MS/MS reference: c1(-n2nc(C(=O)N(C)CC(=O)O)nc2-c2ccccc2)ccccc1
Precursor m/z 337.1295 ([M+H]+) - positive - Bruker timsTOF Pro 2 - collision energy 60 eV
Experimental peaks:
+++ (over 30%): 117.0459 77.0400 [C6H5+] 90.0352. ++ (5 to 30%): 89.0397 129.0456 [C8H5N2+] 248.0828 [C15H10N3O+]. + (up to 5%): 116.0506 145.0406.
